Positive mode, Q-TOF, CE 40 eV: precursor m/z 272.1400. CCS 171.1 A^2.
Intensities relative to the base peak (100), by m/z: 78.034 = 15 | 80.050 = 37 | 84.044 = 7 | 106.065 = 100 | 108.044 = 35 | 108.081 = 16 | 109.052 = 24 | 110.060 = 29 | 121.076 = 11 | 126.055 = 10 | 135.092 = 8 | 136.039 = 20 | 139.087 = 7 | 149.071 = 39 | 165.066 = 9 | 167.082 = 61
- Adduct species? [M+H]+
- What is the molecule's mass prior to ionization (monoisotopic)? 271.1321
- Which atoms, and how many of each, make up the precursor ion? C15H18N3O2+
- Which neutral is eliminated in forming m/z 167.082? C7H7N
- Chemical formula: C15H17N3O2
- What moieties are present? amide, pyridine
- Proper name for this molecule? N,1-dimethyl-2-oxo-N-[1-(pyridin-3-yl)ethyl]-1,2-dihydropyridine-4-carboxamide
- Structure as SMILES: CC(c1cccnc1)N(C)C(=O)c1ccn(C)c(=O)c1
